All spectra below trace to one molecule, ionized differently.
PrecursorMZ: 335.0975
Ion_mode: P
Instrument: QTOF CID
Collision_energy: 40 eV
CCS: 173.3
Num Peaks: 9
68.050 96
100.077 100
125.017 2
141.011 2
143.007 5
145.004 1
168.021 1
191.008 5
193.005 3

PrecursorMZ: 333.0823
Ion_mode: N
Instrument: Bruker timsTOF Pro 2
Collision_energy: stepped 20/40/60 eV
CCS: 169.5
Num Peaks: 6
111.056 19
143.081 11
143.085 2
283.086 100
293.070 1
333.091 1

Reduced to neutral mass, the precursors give 334.0902 from 335.0975 as [M+H]+; 334.0896 from 333.0823 as [M-H]-.
Which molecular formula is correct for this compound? C14H17ClF2N2O3. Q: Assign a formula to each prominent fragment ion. from the [M-H]- precursor, 283.086 C13H16ClN2O3-, 143.081 C6H11N2O2-, 111.056 C5H7N2O-. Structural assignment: COC1CNC(C(=O)NCc2cc(Cl)ccc2OC(F)F)C1.
